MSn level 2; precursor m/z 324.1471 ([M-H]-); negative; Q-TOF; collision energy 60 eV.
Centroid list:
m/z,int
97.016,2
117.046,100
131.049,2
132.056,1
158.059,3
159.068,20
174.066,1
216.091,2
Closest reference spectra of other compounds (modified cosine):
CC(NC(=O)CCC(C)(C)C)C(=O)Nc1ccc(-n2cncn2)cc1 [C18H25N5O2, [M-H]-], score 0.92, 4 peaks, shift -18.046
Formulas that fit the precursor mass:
C17H19N5O2 (+1.5 ppm), C17H27NOS2 (+3.0 ppm), C9H23N7O4S (+3.5 ppm); 31 CHNOPSFCl formulas within 10 ppm
Formula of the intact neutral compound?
C17H19N5O2
Q: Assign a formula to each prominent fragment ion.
159.068 C8H7N4-, 117.046 C7H5N2-
What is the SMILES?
C(=O)(CC1C=CCC1)NCC(=O)Nc1ccc(-n2cncn2)cc1
Name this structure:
2-(cyclopent-2-en-1-yl)-N-({[4-(1H-1,2,4-triazol-1-yl)phenyl]carbamoyl}methyl)acetamide
